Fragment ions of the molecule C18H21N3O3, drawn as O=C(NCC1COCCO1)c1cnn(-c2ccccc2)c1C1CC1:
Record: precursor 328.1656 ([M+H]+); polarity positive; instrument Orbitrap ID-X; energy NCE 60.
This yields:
mz,intensity (%)
80.0494,16
129.0699,22
143.0730,10
156.0807,30
166.0652,26
167.0730,22
168.0683,31
181.0762,19
182.0839,60
183.0918,100
195.0553,9
211.0867,10
